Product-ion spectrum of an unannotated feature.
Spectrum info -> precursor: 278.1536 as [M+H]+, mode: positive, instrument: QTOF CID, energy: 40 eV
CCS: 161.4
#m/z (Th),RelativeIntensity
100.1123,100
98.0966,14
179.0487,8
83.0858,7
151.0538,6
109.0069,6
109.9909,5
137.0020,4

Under [M+H]+, neutral M equals 278.1536 - 1.0073 = 277.1463 Da.
Mass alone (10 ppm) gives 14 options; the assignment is C11H23N3O3S, error +1.1 ppm, RDBE 2.
Peak-by-peak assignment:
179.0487 C5H11N2O3S+, loss of C6H13N
151.0538 C4H11N2O2S+, loss of C7H13NO
100.1123 C6H14N+, loss of C5H10N2O3S
98.0966 C6H12N+, loss of C5H12N2O3S
83.0858 C6H11+, loss of C5H13N3O3S
Pieces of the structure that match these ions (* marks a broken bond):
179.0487 *S(=O)(=O)NCC(=O)NCCC
100.1123 *N1CCCCC1C
98.0966 *N1CCCCC1C
83.0858 *CCCCC(*)C
Identity: 2-{[(2-methylpiperidin-1-yl)sulfonyl]amino}-N-propylacetamide, C11H23N3O3S, structure CCCNC(=O)CNS(=O)(=O)N1CCCCC1C.
